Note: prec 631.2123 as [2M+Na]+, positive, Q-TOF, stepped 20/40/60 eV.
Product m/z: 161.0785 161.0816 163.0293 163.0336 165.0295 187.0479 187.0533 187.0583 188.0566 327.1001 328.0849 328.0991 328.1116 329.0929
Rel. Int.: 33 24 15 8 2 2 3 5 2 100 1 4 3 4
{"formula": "C13H16N6OS", "fragments": "327.1001 C13H16N6NaOS+", "smiles": "C(=O)(NCc1nc(C2CC2)n[nH]1)Nc1nc2c(s1)CCC2"}
